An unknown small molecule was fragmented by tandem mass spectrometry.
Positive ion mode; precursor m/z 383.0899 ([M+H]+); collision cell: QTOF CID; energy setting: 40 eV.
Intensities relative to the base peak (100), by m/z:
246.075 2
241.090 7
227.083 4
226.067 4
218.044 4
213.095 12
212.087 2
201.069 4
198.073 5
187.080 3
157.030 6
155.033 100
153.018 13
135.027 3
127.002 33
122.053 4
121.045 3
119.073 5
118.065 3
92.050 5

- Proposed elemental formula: C17H19FN2O3S2
- Which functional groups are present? amide, sulfonamide, thioether, benzene ring, aryl fluoride
- Molecule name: N-[3-(dimethylsulfamoyl)phenyl]-2-[(2-fluorophenyl)sulfanyl]propanamide
- Translate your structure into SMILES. CC(Sc1ccccc1F)C(=O)Nc1cccc(S(=O)(=O)N(C)C)c1
